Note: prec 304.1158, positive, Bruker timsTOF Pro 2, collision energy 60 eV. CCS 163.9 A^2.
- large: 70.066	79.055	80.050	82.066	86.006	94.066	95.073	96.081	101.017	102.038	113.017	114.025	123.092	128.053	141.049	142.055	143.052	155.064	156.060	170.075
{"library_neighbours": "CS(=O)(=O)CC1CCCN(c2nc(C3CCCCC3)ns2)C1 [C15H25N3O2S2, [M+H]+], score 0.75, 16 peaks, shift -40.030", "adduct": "[M+H]+", "formula": "C12H21N3O2S2", "groups": "sulfone", "smiles": "s1nc(CCC)nc1N1CCCC(S(C)(=O)=O)CC1", "name": "4-methanesulfonyl-1-(3-propyl-1,2,4-thiadiazol-5-yl)azepane"}
